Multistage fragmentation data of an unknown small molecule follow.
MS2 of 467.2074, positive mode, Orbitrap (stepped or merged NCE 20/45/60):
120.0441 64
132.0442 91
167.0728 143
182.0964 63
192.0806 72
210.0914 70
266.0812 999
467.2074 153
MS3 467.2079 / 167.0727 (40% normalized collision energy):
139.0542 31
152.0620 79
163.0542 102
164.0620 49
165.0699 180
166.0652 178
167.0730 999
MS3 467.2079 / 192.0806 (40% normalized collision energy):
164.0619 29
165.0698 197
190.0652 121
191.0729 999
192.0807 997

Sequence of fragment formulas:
C28H27N4O3+, minus C16H18N3O3 gives C12H9N+
C28H27N4O3+, minus C14H17N3O3 gives C14H10N+
Question: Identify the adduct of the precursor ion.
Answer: [M+H]+
Question: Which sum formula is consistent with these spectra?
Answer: C28H26N4O3
Question: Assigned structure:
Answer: O=C(Nc1cccc(C(=O)N2CCC(c3c[nH]c4ncccc34)CC2)c1)C1Cc2ccccc2O1
